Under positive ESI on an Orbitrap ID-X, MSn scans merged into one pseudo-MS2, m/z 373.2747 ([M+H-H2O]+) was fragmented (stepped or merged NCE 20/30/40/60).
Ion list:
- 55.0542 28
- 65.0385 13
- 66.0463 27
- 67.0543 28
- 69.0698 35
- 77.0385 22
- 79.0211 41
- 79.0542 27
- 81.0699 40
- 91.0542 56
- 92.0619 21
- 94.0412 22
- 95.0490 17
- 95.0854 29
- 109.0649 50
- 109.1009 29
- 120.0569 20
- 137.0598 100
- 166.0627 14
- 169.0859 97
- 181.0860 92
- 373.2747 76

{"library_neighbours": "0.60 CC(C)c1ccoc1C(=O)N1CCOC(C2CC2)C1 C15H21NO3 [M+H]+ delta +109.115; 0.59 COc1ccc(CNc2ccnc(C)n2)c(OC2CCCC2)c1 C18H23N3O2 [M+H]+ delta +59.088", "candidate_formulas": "C17H38N6O2S (+0.8 ppm), C24H38O4 (+2.5 ppm), C22H43FS2 (-2.6 ppm), C12H33F3N10O (-2.8 ppm); 11 CHNOPSFCl formulas within 5 ppm", "formula": "C24H38O4", "precursor_ion": "C24H37O3+", "fragments": "181.0860 C10H13O3+, 169.0859 C9H13O3+, 137.0598 C8H9O2+, 109.0649 C7H9O+, 91.0542 C7H7+", "groups": "ketone, alcohol, methoxy, prenyl", "smiles": "COC1=C(OC)C(O)C(CC=C(C)CCC=C(C)CCC=C(C)C)C(C)C1=O", "name": "antroquinonol", "reported_from": "Taiwanofungus camphoratus"}
